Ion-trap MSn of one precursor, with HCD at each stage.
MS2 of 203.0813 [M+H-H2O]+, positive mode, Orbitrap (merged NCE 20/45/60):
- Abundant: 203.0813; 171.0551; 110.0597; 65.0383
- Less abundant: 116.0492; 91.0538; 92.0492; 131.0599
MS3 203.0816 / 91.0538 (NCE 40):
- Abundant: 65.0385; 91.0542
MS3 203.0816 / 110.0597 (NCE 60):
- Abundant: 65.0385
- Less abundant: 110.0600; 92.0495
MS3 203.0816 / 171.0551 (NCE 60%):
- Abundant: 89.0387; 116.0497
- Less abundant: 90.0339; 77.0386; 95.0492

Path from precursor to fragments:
C11H11N2O2+, minus C5H3NO gives C6H8NO+
C11H11N2O2+, minus CH4O gives C10H7N2O+
Formula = C11H12N2O3
Smiles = O=C(O)C1CC(=O)N(Cc2ccccn2)C1
